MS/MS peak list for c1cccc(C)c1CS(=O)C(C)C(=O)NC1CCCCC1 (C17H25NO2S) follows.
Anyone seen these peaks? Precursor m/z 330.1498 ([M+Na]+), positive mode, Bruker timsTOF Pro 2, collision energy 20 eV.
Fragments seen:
[120.0789, 2] "C6H11NNa+";[176.1052, 8] "C9H15NNaO+";[177.0350, 3] "C8H10NaOS+";[177.1129, 19] "C9H16NNaO+";[225.0801, 100] "C9H16NNaO2S+";[330.1511, 38] "C17H25NNaO2S+"
